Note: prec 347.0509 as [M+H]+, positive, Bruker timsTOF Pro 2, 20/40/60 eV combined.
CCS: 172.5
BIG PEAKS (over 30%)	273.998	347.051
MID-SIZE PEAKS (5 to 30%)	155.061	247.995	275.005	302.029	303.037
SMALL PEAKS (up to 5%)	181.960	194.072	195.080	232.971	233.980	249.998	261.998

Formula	C15H15BrN4O
Groups	amide; aniline nitrogen; benzene ring; pyrrolidine; pyrimidine; aryl bromide
Smiles	c1(N2CCCC2C(N)=O)ccnc(-c2ccc(Br)cc2)n1
